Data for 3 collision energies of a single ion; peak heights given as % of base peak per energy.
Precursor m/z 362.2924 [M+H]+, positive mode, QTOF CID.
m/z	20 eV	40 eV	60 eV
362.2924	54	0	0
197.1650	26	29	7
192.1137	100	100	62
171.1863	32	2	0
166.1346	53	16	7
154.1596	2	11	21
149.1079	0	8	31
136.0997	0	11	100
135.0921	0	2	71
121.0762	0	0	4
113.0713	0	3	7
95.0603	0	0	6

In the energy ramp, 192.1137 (C10H14N3O+) starts as the base peak and 136.0997 (C8H12N2+) ends as it.
{"fragments": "197.1650 C11H21N2O+, 192.1137 C10H14N3O+, 171.1863 C10H23N2+, 166.1346 C9H16N3+, 154.1596 C10H20N+, 149.1079 C9H13N2+, 136.0997 C8H12N2+, 135.0921 C8H11N2+", "formula": "C20H35N5O", "smiles": "Cc1cn2c(n1)C(CNC(=O)NC(C)CN1CC(C)CC(C)C1)CCC2"}
